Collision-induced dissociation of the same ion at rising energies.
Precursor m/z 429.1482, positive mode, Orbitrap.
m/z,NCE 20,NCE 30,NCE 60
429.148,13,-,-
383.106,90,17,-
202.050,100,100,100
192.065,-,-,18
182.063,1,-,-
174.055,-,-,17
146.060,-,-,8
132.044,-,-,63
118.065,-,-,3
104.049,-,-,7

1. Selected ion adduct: [M+H]+
2. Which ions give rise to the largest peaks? 383.106 C20H19N2O4S+, 202.050 C11H8NO3+, 174.055 C10H8NO2+, 132.044 C8H6NO+
3. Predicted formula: C22H24N2O5S
4. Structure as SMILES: CCOC(=O)c1c(CC(C)C)csc1NC(=O)c1cccc(N2C(=O)CCC2=O)c1
